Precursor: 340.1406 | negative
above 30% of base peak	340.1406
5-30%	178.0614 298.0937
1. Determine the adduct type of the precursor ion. [M-H]-
2. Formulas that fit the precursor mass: C15H21F2N5S (-2.0 ppm), C17H19N5O3 (-2.7 ppm), C10H24N5O6P (+4.3 ppm), C15H18F3N5O (+4.5 ppm); 22 CHNOPSFCl formulas within 5 ppm
3. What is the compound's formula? C17H19N5O3
4. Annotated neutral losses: C3H6 (propene) to 298.0937
5. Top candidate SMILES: CCCn1c(C(=O)Nc2cccnc2)cc2c(=O)n(C)c(=O)n(C)c21
6. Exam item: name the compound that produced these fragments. 1,3-dimethyl-2,4-dioxo-7-propyl-N-(pyridin-3-yl)-2,3,4,7-tetrahydro-1H-pyrrolo[2,3-d]pyrimidine-6-carboxamide
7. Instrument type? Orbitrap ID-X
8. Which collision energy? NCE 20%
